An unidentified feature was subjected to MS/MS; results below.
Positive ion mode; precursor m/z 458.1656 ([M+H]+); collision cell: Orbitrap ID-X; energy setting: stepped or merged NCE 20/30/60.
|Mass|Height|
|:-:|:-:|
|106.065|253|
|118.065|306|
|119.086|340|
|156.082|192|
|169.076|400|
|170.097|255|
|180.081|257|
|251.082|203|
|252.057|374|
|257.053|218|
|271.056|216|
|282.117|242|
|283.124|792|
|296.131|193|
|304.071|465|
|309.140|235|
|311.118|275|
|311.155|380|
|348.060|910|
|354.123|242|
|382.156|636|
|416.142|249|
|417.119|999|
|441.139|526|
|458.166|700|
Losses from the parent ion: H3N (ammonia) to 441.139. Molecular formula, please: C25H23N5O2S. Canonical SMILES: Cn1cc(C2=C(c3cn(CCCSC(=N)N)c4ccccc34)C(=O)NC2=O)c2ccccc21. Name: bisindolylmaleimide IX.
